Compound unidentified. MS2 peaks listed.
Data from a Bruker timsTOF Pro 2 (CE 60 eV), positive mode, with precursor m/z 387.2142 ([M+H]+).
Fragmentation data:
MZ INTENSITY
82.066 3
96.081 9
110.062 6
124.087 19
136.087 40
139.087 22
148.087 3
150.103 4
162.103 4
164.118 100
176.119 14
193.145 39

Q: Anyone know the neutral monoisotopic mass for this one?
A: 386.2066
Q: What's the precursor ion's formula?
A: C19H27N6O3+
Q: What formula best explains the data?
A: C19H26N6O3
Q: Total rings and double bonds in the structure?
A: 10
Q: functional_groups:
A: amide, imide, urea, piperidine
Q: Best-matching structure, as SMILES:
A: O=C(CN1C(=O)NC2(CCCC2)C1=O)N1CCCC(c2nnc3n2CCC3)C1
